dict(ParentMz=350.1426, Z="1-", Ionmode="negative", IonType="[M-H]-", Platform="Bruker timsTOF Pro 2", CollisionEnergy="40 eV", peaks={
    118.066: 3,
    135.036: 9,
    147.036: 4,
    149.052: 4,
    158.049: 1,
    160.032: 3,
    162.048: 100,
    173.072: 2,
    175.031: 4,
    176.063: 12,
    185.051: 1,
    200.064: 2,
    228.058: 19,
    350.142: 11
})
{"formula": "C19H18FN5O", "smiles": "CN1C(=O)CC(CNc2ncnc3ccc(F)cc23)C1c1ccncc1"}
